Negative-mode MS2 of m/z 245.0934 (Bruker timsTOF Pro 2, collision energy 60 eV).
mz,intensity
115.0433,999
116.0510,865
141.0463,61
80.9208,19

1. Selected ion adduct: [M-H]-
2. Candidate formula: C13H14N2O3
3. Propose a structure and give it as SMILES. N(C(=O)c1ccc2[nH]ccc2c1)C(C)C(=O)OC
